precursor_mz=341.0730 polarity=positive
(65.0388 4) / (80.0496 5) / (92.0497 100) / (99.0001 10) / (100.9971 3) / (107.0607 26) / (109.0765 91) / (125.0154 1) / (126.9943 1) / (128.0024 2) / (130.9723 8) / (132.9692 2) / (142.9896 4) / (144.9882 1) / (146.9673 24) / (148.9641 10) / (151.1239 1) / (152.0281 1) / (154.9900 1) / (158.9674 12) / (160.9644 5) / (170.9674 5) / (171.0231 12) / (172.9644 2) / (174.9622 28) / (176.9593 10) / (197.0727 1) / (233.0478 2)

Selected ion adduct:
[M+H]+
Formula:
C15H17ClN2O3S
Note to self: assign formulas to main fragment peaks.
174.9622 C6H4ClO2S+, 109.0765 C6H9N2+, 92.0497 C6H6N+
Which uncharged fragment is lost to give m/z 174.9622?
C9H14N2O
Proposed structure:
CCCOc1ccc(Cl)cc1S(=O)(=O)NCc1ccccn1
Instrument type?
Bruker timsTOF Pro 2
Collision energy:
40 eV
Collision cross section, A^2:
178.5
